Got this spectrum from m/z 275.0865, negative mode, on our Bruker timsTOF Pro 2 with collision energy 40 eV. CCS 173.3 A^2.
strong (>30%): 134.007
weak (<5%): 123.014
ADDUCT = [M-H]-
NEUTRAL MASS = 276.0932
FORMULA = C14H16N2O2S
FRAGMENTS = 134.007 C7H4NS-
SMILES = O=C(O)C1CCCN(Cc2nc3ccccc3s2)C1
